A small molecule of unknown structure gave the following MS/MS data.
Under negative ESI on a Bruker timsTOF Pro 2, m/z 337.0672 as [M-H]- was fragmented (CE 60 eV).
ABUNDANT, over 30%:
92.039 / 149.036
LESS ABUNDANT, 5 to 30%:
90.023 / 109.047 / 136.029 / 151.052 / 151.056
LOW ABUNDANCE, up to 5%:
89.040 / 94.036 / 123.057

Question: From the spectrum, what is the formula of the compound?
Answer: C15H15FN2O4S
Question: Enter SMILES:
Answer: COC(=O)c1ccnc(NS(=O)(=O)Cc2ccc(C)c(F)c2)c1
